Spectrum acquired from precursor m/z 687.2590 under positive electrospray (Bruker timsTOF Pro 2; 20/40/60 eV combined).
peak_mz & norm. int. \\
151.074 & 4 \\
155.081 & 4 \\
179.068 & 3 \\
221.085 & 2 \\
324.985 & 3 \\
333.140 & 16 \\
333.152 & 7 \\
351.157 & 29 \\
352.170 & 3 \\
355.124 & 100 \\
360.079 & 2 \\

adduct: [2M+Na]+
neutral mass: 332.1348
formula: C15H19F3N2O3
precursor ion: C30H38F6N4NaO6+
fragments: 155.081 C7H11N2O2+
smiles: O=C1CC(N(C(=O)C2CCCC(C(F)(F)F)C2)C2CC2)C(=O)N1
